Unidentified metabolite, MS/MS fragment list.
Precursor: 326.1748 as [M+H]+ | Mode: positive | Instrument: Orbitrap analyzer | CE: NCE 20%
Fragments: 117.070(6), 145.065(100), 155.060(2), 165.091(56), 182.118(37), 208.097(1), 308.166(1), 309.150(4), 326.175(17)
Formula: C20H23NO3
Smiles: COc1ccc(CCNC(=O)C2CC2c2ccccc2)cc1OC
